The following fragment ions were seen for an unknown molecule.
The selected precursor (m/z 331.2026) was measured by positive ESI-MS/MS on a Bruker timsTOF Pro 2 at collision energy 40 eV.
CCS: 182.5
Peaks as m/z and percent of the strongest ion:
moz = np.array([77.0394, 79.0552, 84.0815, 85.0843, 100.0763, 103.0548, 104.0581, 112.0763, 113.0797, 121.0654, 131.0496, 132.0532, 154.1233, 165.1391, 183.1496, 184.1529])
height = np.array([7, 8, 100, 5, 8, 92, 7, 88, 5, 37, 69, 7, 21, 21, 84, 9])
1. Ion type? [M+H]+
2. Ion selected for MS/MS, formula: C19H27N2O3+
3. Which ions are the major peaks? 183.1496 C10H19N2O+, 131.0496 C9H7O+, 112.0763 C6H10NO+, 103.0548 C8H7+, 84.0815 C5H10N+
4. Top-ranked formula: C19H26N2O3
5. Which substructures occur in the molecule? amide; alcohol; benzene ring; piperidine
6. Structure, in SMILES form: O=C(NCC1CC1)C1CCCN(C(=O)C(CO)c2ccccc2)C1
7. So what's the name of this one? N-(cyclopropylmethyl)-1-(3-hydroxy-2-phenylpropanoyl)piperidine-3-carboxamide
